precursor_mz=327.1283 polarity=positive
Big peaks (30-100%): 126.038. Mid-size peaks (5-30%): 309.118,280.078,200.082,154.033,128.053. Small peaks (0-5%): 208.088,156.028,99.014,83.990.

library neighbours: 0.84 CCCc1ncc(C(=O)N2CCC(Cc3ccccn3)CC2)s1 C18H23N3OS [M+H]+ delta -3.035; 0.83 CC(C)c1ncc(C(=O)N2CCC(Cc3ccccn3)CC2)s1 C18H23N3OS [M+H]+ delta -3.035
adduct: [M+H]+
candidate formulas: C17H18N4OS (+2.7 ppm), C21H20ClF (-8.4 ppm), C14H14N8O2 (-9.0 ppm); 53 CHNOPSFCl formulas within 10 ppm
formula: C17H18N4OS
fragments: 200.082 C11H10N3O+, 154.033 C7H8NOS+, 126.038 C6H8NS+
smiles: CCCc1ncc(C(=O)Nc2ccccc2-c2nc(C)c[nH]2)s1
instrument: Bruker timsTOF Pro 2
collision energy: 40 eV
ccs: 182.3
